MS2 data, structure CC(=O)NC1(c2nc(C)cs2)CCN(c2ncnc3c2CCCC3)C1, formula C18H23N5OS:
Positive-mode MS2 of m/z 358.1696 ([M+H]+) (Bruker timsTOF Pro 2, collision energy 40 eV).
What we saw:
Major (>30%): 358.170 [C18H24N5OS+],299.133 [C16H19N4S+],209.075 [C10H13N2OS+],200.119 [C12H14N3+]
Moderate (5-30%): 301.131,259.156 [C14H19N4O+],179.064 [C9H11N2S+],162.103 [C9H12N3+],150.038 [C8H8NS+],138.038 [C7H8NS+],110.060 [C6H8NO+],100.022 [C4H6NS+]
